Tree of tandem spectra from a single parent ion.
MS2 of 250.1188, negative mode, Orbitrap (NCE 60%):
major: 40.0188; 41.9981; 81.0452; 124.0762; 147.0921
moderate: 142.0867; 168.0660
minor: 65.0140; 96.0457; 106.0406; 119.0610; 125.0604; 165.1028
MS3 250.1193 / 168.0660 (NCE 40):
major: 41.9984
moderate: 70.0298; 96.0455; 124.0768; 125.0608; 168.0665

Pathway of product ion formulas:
C12H16N3O3-, minus C4H6N2 gives C8H10NO3-
In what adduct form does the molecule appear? [M-H]-. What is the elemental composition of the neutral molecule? C12H17N3O3. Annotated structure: [nH]1nc(C(=O)NC2CCC(C(=O)O)CC2)cc1C.
